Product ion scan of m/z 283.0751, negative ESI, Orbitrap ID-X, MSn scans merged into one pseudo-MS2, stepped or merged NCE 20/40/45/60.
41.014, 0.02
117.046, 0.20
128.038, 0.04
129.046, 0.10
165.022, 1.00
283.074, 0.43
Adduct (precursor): [M-H]-. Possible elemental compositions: C15H13ClN4 (-1.8 ppm), C12H16N2O4S (-2.5 ppm), C12H19ClF2OS (+3.7 ppm), C16H8N6 (+4.7 ppm); 20 CHNOPSFCl formulas within 5 ppm. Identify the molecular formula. C15H13ClN4. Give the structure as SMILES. Clc1cc(Nc2nc(N)c3ccccc3n2)ccc1C. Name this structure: RPW-24.
